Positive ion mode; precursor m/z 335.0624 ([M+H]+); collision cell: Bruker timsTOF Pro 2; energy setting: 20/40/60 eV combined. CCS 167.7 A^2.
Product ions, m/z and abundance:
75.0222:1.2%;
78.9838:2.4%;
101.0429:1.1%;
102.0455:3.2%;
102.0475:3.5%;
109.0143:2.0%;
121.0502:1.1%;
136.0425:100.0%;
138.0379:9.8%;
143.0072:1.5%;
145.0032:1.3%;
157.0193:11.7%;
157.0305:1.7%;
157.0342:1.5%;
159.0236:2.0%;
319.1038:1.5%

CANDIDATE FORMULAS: C13H16ClFN2O3S (-0.9 ppm), C10H10F3N6O2P (-1.1 ppm), C8H20Cl2N6S2 (-5.0 ppm), C9H18Cl2FN4O2P (+6.8 ppm), C11H17F3O4S2 (+9.2 ppm); 111 CHNOPSFCl formulas within 10 ppm
FORMULA: C13H16ClFN2O3S
FRAGMENTS: 136.0425 C4H10NO2S+; 102.0455 C8H6+
SMILES: O=C(NCCc1c(F)cccc1Cl)N1CCS(=O)(=O)CC1
NAME: N-[2-(2-chloro-6-fluorophenyl)ethyl]-1,1-dioxo-1lambda6-thiomorpholine-4-carboxamide
